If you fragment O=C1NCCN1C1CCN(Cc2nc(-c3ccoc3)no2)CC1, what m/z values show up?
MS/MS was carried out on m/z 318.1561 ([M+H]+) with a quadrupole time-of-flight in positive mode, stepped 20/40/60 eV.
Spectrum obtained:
#1 318.1568 <192> = C15H20N5O3+
#2 182.1296 <916> = C9H16N3O+
#3 139.0871 <999> = C7H11N2O+
#4 125.0715 <45> = C6H9N2O+
#5 121.0400 <39> = C6H5N2O+
#6 98.0970 <43> = C6H12N+
#7 96.0815 <207> = C6H10N+
#8 85.0403 <64> = C3H5N2O+
Ion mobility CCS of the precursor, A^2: 176.0
